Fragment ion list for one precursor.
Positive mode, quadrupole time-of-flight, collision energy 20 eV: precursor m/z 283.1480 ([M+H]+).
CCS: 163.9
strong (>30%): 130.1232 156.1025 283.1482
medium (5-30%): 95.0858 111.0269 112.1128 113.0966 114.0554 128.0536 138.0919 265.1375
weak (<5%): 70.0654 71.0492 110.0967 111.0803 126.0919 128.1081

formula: C14H22N2O2S
smiles: O=C(NCCc1cccs1)N1CCCC1CCCO
